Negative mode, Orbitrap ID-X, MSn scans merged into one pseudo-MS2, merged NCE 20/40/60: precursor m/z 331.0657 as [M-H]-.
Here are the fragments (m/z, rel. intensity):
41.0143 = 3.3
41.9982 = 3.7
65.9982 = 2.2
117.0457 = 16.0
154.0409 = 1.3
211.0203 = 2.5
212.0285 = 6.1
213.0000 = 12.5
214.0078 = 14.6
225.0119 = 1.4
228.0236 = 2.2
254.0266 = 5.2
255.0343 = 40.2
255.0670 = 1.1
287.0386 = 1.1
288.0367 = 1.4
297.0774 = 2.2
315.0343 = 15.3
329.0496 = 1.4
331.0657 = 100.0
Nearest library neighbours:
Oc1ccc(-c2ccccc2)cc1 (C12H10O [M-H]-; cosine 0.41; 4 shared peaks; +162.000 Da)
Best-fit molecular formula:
C18H12N4OS
Assigned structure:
Cc1nn(-c2ccccc2)c2[nH]c(=O)c(C#N)c(-c3cccs3)c12
Compound:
3-methyl-6-oxo-1-phenyl-4-(2-thienyl)-6,7-dihydro-1H-pyrazolo[3,4-b]pyridine-5-carbonitrile
